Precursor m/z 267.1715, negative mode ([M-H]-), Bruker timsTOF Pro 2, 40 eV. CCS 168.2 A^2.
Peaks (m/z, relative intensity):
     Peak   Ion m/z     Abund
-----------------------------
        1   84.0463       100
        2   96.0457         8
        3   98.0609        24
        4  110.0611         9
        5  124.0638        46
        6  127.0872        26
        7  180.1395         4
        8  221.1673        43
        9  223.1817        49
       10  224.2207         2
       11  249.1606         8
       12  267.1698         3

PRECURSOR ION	C14H23N2O3-
FRAGMENTS	223.1817 C13H23N2O-, 221.1673 C13H21N2O-, 127.0872 C6H11N2O-, 124.0638 C6H8N2O-, 84.0463 C4H6NO-
NEUTRAL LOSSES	CO2 (carbon dioxide) to 223.1817; CH2O2 (formic acid (or H2O + CO)) to 221.1673
FORMULA	C14H24N2O3
RDBE	4
SMILES	O=C(O)C1CC1C(=O)NCCNC1CCCCCC1
